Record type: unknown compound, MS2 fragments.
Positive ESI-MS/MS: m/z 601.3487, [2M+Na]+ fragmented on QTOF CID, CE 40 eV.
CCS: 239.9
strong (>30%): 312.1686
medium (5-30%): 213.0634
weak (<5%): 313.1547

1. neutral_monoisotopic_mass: 289.1790
2. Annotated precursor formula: C32H46N6NaO4+
3. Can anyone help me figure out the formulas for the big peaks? 312.1686 C16H23N3NaO2+; 213.0634 C10H10N2NaO2+
4. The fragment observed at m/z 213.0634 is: C10H10N2NaO2+
5. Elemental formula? C16H23N3O2
6. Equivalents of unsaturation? 7
7. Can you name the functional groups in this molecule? amide, urea, benzene ring, piperidine
8. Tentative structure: CC1CCN(C(=O)NCCc2cccc(C(N)=O)c2)CC1
